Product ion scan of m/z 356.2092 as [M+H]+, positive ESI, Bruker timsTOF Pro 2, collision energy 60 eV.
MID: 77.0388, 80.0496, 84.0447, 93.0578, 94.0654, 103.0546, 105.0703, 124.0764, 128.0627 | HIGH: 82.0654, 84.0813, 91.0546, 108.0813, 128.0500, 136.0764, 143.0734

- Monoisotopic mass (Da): 355.2008
- The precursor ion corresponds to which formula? C19H26N5O2+
- Main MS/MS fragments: 136.0764 C8H10NO+; 128.0500 C9H6N+; 82.0654 C5H8N+
- The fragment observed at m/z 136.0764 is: C8H10NO+
- Which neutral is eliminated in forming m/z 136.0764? C11H16N4O
- Identify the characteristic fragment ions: 91.0546 = benzyl/tropylium; 84.0813 = tetrahydropyridinium (piperidine type); 77.0388 = phenyl
- What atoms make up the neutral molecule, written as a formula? C19H25N5O2
- Degrees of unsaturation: 10
- Anyone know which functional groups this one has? amide; secondary amine; benzene ring; piperidine; morpholine
- Proposed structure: Cc1c(C(=O)N2CCOC(c3ccccc3)C2)nnn1C1CCNCC1
- Proposed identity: 4-[5-methyl-1-(piperidin-4-yl)-1H-1,2,3-triazole-4-carbonyl]-2-phenylmorpholine
